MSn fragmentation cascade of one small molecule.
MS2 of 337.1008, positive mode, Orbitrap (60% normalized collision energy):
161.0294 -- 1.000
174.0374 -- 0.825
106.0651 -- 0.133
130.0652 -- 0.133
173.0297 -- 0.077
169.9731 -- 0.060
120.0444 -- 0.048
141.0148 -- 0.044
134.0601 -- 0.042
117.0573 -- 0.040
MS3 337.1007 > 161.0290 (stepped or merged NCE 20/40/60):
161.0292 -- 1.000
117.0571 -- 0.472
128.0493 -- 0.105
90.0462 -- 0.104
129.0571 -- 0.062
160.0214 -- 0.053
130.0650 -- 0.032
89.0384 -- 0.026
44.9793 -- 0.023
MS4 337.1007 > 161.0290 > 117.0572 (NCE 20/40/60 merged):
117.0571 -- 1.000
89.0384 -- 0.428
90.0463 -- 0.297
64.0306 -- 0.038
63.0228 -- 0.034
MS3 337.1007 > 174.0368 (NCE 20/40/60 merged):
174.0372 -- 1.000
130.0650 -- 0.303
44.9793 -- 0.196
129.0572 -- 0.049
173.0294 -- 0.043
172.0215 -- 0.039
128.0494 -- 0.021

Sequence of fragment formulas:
C19H17N2O2S+ -(C10H10NO2)-> C9H7NS+ -(CS)-> C8H7N+
C19H17N2O2S+ -(C9H9NO2)-> C10H8NS+
{"adduct": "[M+H]+", "formula": "C19H16N2O2S", "smiles": "CC(=O)Nc1ccc(C(=O)CSc2cccc3cccnc23)cc1"}
